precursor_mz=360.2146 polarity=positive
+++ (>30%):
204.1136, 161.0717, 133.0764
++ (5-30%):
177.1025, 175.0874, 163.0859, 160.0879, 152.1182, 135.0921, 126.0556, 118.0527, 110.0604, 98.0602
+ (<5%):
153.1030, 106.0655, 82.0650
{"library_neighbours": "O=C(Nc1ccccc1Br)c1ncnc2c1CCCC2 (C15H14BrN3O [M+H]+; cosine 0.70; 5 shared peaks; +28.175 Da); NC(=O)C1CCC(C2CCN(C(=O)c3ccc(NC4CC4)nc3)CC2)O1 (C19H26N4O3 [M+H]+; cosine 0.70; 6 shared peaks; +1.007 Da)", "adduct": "[M+H]+", "neutral_mass": "359.2070", "formula": "C17H25N7O2", "smiles": "C(C)N1C(=O)CC(C(=O)NCCn2cnnc2C)C1c1cnn(C)c1C", "instrument": "Bruker timsTOF Pro 2", "collision_energy": "60 eV", "ccs": "183.2"}
